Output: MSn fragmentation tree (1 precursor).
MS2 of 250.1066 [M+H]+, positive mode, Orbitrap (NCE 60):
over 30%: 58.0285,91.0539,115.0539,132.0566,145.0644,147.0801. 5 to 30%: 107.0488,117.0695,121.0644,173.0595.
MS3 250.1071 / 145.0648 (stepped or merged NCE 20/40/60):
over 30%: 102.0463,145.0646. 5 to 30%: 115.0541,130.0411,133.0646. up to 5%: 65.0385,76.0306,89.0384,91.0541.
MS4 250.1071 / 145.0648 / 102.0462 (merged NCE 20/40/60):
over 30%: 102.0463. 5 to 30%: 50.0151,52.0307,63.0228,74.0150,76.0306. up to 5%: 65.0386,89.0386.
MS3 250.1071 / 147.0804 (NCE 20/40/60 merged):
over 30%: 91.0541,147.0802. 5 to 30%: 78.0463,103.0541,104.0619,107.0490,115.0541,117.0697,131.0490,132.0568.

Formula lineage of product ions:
C13H16NO4+, minus C3H7NO3 gives C10H9O+, minus C2H3O gives C8H6+
C13H16NO4+, minus C3H5NO3 gives C10H11O+
Empirical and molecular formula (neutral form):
C13H15NO4
SMILES:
c1cc(OC)ccc1C1C(C(=O)O)CC(=O)N1C
Putative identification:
2-(4-methoxyphenyl)-1-methyl-5-oxopyrrolidine-3-carboxylic acid
